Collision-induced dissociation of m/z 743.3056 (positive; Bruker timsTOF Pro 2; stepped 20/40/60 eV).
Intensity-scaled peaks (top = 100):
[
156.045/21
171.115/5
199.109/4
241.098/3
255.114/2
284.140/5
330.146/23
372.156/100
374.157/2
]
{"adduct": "[2M+H]+", "formula": "C19H21N3O5", "precursor_ion": "C38H43N6O10+", "fragments": "372.156 C19H22N3O5+; 330.146 C17H20N3O4+; 284.140 C16H18N3O2+; 199.109 C9H15N2O3+; 171.115 C8H15N2O2+; 156.045 C10H6NO+", "smiles": "CC(=O)N(CC(=O)O)CC1CN(C(=O)c2ccc3ncccc3c2)CCO1"}
